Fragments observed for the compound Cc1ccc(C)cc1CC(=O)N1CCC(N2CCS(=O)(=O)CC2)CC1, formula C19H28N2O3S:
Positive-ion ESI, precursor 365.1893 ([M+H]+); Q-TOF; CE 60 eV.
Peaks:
large, > 30 %: 119.0865 [C9H11+]
medium, 5–30 %: 84.0814 [C5H10N+] / 91.0549 [C7H7+] / 117.0709 [C9H9+]
small, ≤ 5 %: 77.0388 [C6H5+] / 93.0708 [C7H9+] / 103.0544 [C8H7+] / 104.0624 [C8H8+]
Collision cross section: 188.0
